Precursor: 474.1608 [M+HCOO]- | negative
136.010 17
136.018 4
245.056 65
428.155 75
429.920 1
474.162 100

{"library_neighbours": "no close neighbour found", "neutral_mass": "429.1635", "formula": "C21H24FN5O2S", "precursor_ion": "C22H25FN5O4S-", "fragments": "428.155 C21H23FN5O2S-; 245.056 C13H10FN2S-", "smiles": "Cc1nn(Cc2ccc(F)cc2)c2sc(C(=O)N3CCCCC3CNC(N)=O)cc12", "instrument": "Bruker timsTOF Pro 2", "collision_energy": "stepped 20/40/60 eV", "ccs": "214.9"}
